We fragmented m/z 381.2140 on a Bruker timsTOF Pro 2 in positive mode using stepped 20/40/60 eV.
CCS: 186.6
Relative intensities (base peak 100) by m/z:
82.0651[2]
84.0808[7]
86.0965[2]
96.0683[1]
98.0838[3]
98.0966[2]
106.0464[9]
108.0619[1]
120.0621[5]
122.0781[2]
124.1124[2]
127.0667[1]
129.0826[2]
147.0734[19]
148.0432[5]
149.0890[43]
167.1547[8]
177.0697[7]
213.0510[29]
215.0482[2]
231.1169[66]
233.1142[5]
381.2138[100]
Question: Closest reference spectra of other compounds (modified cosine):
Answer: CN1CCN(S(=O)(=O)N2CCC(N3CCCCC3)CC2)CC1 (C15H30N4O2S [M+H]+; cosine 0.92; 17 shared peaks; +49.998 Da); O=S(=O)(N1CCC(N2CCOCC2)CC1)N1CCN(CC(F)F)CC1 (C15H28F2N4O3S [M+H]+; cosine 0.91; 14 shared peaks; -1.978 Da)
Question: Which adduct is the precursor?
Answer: [M+H]+
Question: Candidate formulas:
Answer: C14H24F4N8 (+1.9 ppm), C16H30F2N4O2S (+2.6 ppm), C13H26F2N8O3 (-7.5 ppm), C23H34Cl2 (+7.8 ppm); 54 CHNOPSFCl formulas within 10 ppm
Question: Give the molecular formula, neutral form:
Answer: C16H30F2N4O2S
Question: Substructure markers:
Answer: 84.0808 = tetrahydropyridinium (piperidine type)
Question: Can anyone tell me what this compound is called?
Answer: 1'-{[4-(2,2-difluoroethyl)piperazin-1-yl]sulfonyl}-1,4'-bipiperidine
Question: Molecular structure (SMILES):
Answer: O=S(=O)(N1CCC(N2CCCCC2)CC1)N1CCN(CC(F)F)CC1
